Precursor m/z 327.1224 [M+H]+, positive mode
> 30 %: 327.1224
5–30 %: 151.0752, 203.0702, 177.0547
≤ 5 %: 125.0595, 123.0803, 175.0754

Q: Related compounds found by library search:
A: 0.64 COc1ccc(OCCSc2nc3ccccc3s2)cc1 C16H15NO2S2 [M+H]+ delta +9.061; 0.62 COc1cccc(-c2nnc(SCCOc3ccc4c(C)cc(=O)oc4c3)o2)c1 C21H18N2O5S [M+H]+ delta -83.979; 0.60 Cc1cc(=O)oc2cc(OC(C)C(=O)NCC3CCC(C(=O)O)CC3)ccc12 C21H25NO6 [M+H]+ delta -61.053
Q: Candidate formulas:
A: C11H19F5O5 (-0.4 ppm), C19H18O5 (-0.9 ppm), C12H15F5N4O (-4.5 ppm); 31 CHNOPSFCl formulas within 5 ppm
Q: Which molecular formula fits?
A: C19H18O5
Q: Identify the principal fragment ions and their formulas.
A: 203.0702 C12H11O3+, 177.0547 C10H9O3+, 151.0752 C9H11O2+, 125.0595 C7H9O2+
Q: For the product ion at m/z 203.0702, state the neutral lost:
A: C7H8O2
Q: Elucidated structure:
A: COc1cccc(OCCOc2ccc3c(C)cc(=O)oc3c2)c1
Q: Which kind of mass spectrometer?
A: Orbitrap ID-X
Q: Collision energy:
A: 20% (normalized)
